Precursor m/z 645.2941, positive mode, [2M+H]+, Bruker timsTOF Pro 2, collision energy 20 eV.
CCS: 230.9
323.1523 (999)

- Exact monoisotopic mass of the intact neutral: 322.1441
- Suggest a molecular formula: C15H19FN4O3
